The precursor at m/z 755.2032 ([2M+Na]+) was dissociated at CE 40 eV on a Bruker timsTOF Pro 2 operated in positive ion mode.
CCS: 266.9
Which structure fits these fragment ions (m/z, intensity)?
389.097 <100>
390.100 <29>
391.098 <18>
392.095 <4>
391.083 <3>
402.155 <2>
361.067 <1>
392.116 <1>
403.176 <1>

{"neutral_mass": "366.1072", "formula": "C17H22N2O3S2", "rdbe": "8"}
